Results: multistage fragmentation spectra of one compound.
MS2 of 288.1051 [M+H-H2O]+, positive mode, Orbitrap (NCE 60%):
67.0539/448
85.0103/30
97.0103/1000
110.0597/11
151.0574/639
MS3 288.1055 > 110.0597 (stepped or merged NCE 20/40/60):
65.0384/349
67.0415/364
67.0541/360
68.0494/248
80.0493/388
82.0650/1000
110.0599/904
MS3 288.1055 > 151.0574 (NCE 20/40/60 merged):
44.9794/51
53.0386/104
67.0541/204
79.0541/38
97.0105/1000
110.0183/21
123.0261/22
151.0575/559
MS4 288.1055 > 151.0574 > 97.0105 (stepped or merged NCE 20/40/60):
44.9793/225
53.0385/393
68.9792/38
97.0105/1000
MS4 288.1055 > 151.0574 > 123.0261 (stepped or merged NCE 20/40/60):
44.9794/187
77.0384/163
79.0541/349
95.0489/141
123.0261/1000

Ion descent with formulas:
C16H18NO2S+ -(C10H10OS)-> C6H8NO+
C16H18NO2S+ -(C7H7NO2)-> C9H11S+ -(C4H6)-> C5H5S+
C16H18NO2S+ -(C7H7NO2)-> C9H11S+ -(C2H4)-> C7H7S+
{"formula": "C16H19NO3S", "smiles": "O=C(NCC(O)c1ccoc1)C1(c2cccs2)CCCC1"}
